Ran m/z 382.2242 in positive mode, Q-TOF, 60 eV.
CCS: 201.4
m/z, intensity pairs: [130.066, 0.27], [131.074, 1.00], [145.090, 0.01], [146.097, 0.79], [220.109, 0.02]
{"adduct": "[M+H]+", "neutral_mass": "381.2165", "formula": "C21H27N5O2", "fragments": "146.097 C10H12N+, 131.074 C9H9N+, 130.066 C9H8N+", "groups": "amide, secondary amine, aniline nitrogen, benzene ring, piperidine, pyrazole", "smiles": "CC1(C)Nc2ccccc2C1NC(=O)c1cc2n(n1)CC1(CCNCC1)OC2"}
